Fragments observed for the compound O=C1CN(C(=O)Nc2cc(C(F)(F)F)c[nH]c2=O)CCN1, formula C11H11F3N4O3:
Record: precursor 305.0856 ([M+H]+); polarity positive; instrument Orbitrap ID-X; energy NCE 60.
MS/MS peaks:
44.0496 <0.335>(C2H6N+) 56.0496 <0.133>(C3H6N+) 70.0288 <0.036>(C3H4NO+) 72.0445 <0.802>(C3H6NO+) 73.0761 <0.220>(C3H9N2+) 99.0554 <0.230>(C4H7N2O+) 101.0710 <1.000>(C4H9N2O+) 129.0260 <0.089>(C5H3F2N2+) 149.0322 <0.366>(C5H4F3N2+) 150.0162 <0.046> 157.0208 <0.031>(C6H3F2N2O+) 159.0165 <0.028>(C6H2F3N2+) 177.0273 <0.098>(C6H4F3N2O+) 205.0220 <0.528>(C7H4F3N2O2+)
